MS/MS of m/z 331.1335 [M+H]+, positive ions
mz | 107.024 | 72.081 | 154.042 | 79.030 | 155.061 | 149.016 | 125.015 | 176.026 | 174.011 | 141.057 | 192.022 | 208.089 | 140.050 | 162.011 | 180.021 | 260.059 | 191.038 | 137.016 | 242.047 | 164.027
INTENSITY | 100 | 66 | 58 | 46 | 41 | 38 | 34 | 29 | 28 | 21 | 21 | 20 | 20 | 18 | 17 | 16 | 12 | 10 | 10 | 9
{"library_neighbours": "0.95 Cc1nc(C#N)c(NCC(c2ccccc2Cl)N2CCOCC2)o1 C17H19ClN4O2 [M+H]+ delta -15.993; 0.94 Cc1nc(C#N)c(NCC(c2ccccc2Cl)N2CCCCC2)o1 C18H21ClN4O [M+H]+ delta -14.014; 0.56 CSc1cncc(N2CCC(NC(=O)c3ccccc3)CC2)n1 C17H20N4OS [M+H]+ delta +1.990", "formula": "C17H19ClN4O", "smiles": "Cc1nc(C#N)c(NCC(c2ccccc2Cl)N2CCCC2)o1", "name": "5-{[2-(2-chlorophenyl)-2-(pyrrolidin-1-yl)ethyl]amino}-2-methyl-1,3-oxazole-4-carbonitrile", "instrument": "Bruker timsTOF Pro 2", "collision_energy": "40 eV", "ccs": "173.6"}
